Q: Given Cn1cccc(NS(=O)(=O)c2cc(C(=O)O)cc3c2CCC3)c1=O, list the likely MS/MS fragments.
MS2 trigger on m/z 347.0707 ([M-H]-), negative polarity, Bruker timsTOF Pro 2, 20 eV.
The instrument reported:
m/z (Th): 347.0713 303.0810 239.1189 180.0246 160.0535 123.0570 224.0150 187.0184
Relative intensity: 100 73 27 11 8 8 5 5
Collision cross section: 171.2
